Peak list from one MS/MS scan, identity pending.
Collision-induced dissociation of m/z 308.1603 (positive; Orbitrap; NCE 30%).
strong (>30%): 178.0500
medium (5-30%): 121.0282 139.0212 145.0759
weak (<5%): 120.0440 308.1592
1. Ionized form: [M+H]+
2. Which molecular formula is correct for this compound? C15H21N3O4
3. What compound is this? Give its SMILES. CN(C)C1CN(C(=O)c2ccc(OCC(N)=O)cc2)CC1O
